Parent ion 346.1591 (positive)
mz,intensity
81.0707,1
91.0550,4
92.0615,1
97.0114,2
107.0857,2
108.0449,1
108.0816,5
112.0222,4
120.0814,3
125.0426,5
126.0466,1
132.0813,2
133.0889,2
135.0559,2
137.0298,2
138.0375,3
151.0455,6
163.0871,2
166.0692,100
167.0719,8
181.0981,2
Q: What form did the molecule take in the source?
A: [M+H]+
Q: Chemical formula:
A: C18H23N3O2S
Q: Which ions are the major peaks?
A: 166.0692 C9H12NS+; 151.0455 C8H9NS+; 112.0222 C5H6NS+
Q: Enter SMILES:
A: CCN(Cc1nc2c(s1)CC(C)CC2)C(=O)c1cc(OC)ccn1
Q: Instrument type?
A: Bruker timsTOF Pro 2
Q: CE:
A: 40 eV
Q: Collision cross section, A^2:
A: 183.3
